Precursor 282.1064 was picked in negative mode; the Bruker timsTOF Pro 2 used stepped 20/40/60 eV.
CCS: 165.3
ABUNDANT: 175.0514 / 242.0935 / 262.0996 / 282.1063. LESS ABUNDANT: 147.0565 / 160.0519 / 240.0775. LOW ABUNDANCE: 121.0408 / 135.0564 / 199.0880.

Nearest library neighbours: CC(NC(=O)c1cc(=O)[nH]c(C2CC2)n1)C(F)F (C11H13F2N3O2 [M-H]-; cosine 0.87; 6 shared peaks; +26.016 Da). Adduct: [M-H]-. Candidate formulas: C14H19FNO2P (-0.2 ppm), C13H15F2N3O2 (+1.6 ppm), C11H20F2NO3P (-4.3 ppm), C9H22N3O3PS (+6.1 ppm), C7H18ClN7O3 (-8.1 ppm); 18 CHNOPSFCl formulas within 10 ppm. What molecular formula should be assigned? C13H15F2N3O2. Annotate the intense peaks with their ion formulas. 262.0996 C13H13FN3O2-; 242.0935 C13H12N3O2-; 175.0514 C9H7N2O2-; 160.0519 C8H6N3O-; 147.0565 C8H7N2O-. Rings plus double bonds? 7. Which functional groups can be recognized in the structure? amide; pyrrolidine; pyrimidine. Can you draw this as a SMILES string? O=C(c1cc(=O)[nH]c(C2CC2)n1)N1CCCC1C(F)F.
